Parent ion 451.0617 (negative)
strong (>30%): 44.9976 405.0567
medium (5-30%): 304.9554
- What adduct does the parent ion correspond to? [M+HCOO]-
- Neutral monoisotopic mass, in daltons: 406.0641
- What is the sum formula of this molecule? C17H19BrN4O3
- What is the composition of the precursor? C18H20BrN4O5-
- Fragment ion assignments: 405.0567 C17H18BrN4O3-
- Precursor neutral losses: CH2O2 (formic acid from the adduct) to 405.0567
- Candidate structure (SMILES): C1CC(n2cc(NC(C)=O)cn2)CN1C(=O)c1cc(OC)ccc1Br
- Which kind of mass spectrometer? Orbitrap ID-X
- Which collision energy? NCE 20
